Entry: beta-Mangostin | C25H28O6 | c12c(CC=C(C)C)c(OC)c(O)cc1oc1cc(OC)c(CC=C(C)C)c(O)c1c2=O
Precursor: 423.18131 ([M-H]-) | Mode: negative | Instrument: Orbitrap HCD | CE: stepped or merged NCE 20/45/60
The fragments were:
strong (>30%): 365.10102 423.17944 [C25H27O6-]
medium (5-30%): 295.02330 307.02327 353.10121 [C20H17O6-] 391.15304 [C24H23O5-] 393.13233 [C23H21O6-]
weak (<5%): 283.02356 [C15H7O6-] 297.07520 [C17H13O5-] 321.07547 [C19H13O5-] 333.07541 [C20H13O5-] 349.06992 350.07773 375.12213 [C23H19O5-] 408.15572 [C24H24O6-]
